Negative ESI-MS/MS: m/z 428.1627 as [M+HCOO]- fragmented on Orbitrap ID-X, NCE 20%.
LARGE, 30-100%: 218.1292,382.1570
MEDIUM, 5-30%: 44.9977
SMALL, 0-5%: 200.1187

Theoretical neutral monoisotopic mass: 383.1645. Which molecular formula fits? C21H22FN3O3. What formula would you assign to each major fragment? 382.1570 C21H21FN3O3-, 218.1292 C12H16N3O-. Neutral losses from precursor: CH2O2 (formic acid from the adduct) to 382.1570. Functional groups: amide, aniline nitrogen, benzene ring, piperidine, aryl fluoride. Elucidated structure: NC(=O)C1CCN(c2ccccc2NC(=O)C2Cc3cc(F)ccc3O2)CC1.
